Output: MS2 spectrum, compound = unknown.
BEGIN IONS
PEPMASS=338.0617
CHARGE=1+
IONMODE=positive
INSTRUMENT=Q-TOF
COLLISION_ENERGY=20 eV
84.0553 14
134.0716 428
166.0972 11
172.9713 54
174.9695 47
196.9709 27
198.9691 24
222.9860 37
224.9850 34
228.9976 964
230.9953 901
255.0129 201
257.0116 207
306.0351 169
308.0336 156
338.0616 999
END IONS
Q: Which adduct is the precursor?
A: [M+H]+
Q: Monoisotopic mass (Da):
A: 337.0538
Q: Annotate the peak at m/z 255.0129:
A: C10H12BrN2O+
Q: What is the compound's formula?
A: C13H16BrN5O
Q: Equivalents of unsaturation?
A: 8
Q: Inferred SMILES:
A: COC1CC(c2nc(C)n[nH]2)N(c2ncccc2Br)C1
